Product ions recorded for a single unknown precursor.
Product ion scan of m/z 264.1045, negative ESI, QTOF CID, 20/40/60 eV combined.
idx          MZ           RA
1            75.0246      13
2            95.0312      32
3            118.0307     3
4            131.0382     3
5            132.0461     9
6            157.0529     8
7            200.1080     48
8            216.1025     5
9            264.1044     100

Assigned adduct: [M-H]-. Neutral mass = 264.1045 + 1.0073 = 265.1118 Da.
Accurate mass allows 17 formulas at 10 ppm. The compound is C14H16FNO3 (+1.3 ppm, 7 rings plus double bonds).
Explained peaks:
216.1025 C13H14NO2-, loss of CHFO
200.1080 C13H14NO-, loss of CHFO2
157.0529 C10H7NO-, loss of C4H8FO2
95.0312 C6H4F-, loss of C8H11NO3
75.0246 C6H3-, loss of C8H12FNO3
Proposed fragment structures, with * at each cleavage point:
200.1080 *c1ccccc1C(=O)NC1(*)CCCCC1
95.0312 *c1ccccc1F
75.0246 *c1ccccc1*
Assigned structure O=C(NC1(C(=O)O)CCCCC1)c1ccccc1F; molecular formula C14H16FNO3.
Similar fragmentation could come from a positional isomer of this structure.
